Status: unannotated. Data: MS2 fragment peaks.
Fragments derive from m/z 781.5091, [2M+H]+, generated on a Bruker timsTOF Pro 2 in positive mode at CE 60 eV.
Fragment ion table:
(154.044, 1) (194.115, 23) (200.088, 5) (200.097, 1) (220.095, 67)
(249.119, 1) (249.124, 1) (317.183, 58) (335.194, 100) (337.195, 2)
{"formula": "C20H33F3N2O2", "smiles": "CC(C)(C)OC1CC(CCNC(=O)N2CCC(C(F)(F)F)C3(CCC3)C2)C1"}
